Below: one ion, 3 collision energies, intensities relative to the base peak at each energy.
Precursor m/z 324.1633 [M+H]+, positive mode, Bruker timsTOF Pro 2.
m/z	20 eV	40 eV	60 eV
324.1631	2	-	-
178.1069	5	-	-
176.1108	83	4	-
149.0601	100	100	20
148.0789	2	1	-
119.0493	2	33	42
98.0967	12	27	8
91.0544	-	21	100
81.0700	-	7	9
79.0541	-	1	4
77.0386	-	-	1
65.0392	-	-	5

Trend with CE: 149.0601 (C9H9O2+) dominant early, 91.0544 (C7H7+) dominant late.
Which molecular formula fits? C17H25NO3S. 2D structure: C1CCC(S(=O)CC)C(NC(C)c2ccc3c(c2)OCO3)C1.
